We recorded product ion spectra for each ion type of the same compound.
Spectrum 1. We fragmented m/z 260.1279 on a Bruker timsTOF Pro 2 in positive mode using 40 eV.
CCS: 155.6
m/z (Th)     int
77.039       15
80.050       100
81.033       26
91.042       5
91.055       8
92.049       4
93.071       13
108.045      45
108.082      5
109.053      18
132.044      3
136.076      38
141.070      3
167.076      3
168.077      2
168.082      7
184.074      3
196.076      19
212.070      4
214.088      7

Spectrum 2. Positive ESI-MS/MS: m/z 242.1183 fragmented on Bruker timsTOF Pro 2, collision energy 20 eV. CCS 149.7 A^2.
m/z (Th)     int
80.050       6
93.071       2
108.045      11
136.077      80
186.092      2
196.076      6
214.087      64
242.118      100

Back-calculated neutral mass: 259.1206 from 260.1279 as [M+H]+; 259.1216 from 242.1183 as [M+H-H2O]+.
formula: C15H17NO3
fragments: from the [M+H-H2O]+ precursor, 214.087 C13H12NO2+, 196.076 C13H10NO+, 136.077 C8H10NO+, 108.045 C6H6NO+, 80.050 C5H6N+
smiles: CCOc1cccc(COc2ccccc2CO)n1
